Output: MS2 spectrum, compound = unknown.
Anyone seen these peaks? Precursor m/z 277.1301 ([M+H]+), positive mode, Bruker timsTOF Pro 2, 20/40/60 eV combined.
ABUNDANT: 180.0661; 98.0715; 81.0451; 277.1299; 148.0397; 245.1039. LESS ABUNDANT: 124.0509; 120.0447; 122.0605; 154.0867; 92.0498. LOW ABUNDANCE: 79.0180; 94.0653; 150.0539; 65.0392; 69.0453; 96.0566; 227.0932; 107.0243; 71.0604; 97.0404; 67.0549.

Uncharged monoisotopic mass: 276.1222
What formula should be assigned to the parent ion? C13H17N4O3+
Base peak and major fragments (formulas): 245.1039 C12H13N4O2+; 180.0661 C9H10NO3+; 148.0397 C8H6NO2+; 98.0715 C4H8N3+; 81.0451 C4H5N2+
Looking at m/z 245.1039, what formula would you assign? C12H13N4O2+
Parent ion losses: CH4O (methanol) to 245.1039
Q: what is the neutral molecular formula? C13H16N4O3
Unsaturation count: 8
Notes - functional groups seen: ester; amide; methoxy; pyrazole
Canonical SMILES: COC(=O)c1c(C)[nH]c(C(=O)Nc2c[nH]nc2C)c1C
